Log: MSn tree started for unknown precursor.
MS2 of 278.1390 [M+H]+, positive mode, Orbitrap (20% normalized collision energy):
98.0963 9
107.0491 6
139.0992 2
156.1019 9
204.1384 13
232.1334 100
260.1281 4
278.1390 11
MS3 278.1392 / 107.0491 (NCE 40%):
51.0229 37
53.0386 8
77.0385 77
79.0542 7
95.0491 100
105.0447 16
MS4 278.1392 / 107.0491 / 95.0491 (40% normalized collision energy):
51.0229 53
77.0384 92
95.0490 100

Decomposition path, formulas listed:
C15H20NO4+, minus C8H13NO3 gives C7H7O+, minus C gives C6H7O+
formula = C15H19NO4
smiles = CC1CCCN(C(=O)COc2ccccc2)C1C(=O)O
